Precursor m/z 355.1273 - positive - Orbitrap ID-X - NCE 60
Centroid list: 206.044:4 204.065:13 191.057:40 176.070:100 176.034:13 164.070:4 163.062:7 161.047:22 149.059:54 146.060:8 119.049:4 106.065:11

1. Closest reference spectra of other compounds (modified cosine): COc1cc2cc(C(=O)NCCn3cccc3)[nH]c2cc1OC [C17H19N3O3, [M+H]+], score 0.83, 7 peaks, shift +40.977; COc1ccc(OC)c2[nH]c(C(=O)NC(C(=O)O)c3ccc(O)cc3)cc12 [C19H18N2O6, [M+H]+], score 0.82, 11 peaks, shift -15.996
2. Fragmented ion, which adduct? [M+H]+
3. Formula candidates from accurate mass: C13H27N2O3PS2 (-0.1 ppm), C15H28ClO3PS (+4.2 ppm), C19H18N2O5 (-4.4 ppm); 48 CHNOPSFCl formulas within 5 ppm
4. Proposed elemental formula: C19H18N2O5
5. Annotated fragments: 204.065 C11H10NO3+, 191.057 C10H9NO3+, 176.070 C10H10NO2+, 176.034 C9H6NO3+, 161.047 C9H7NO2+
6. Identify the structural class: Carboxylic acids and derivatives / Amino acids, peptides, and analogues
7. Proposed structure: COc1ccc(OC)c2[nH]c(C(=O)NC(C(=O)O)c3ccccc3)cc12
